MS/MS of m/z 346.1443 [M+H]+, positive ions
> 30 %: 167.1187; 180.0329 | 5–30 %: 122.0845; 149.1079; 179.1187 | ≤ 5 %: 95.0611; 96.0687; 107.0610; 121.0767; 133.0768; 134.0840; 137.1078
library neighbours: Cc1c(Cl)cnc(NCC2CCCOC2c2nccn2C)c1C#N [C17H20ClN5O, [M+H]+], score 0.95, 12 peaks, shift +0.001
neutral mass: 345.1356
candidate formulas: C17H20ClN5O (+4.0 ppm), C9H24ClN7O3S (+5.9 ppm), C9H19ClF3N9 (-9.8 ppm); 63 CHNOPSFCl formulas within 10 ppm
formula: C17H20ClN5O
fragments: 180.0329 C8H7ClN3+; 179.1187 C10H15N2O+; 167.1187 C9H15N2O+; 149.1079 C9H13N2+; 122.0845 C7H10N2+
smiles: Cc1nc(NCC2CCCOC2c2nccn2C)c(Cl)cc1C#N
instrument: Bruker timsTOF Pro 2
collision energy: 40 eV
ccs: 180.8
